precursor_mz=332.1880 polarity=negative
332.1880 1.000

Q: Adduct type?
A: [M-H]-
Q: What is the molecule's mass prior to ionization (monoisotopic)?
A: 333.1953
Q: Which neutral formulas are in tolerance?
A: C20H23N5 (-0.2 ppm), C12H24F5N5 (+0.3 ppm), C16H28FNO5 (+0.4 ppm), C17H29F2NOS (+4.5 ppm); 9 CHNOPSFCl formulas within 5 ppm
Q: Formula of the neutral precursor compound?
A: C20H23N5
Q: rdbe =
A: 12
Q: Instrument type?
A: Orbitrap ID-X
Q: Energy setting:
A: 20% (normalized)
